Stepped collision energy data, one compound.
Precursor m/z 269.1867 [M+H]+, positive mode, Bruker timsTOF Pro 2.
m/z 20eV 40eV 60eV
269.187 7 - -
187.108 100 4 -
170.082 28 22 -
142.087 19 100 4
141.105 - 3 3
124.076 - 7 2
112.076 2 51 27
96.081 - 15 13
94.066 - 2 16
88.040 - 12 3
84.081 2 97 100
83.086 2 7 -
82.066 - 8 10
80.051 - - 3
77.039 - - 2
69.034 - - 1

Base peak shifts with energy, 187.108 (C8H15N2O3+) first, then 84.081 (C5H10N+) at the top of the ramp.
Top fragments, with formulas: 187.108 C8H15N2O3+; 170.082 C8H12NO3+; 142.087 C7H12NO2+; 112.076 C6H10NO+; 96.081 C6H10N+; 94.066 C6H8N+; 88.040 C3H6NO2+; 84.081 C5H10N+
What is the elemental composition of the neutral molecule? C14H24N2O3
Structure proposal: NC(=O)C1CCN(C(=O)COC2CCCCC2)CC1
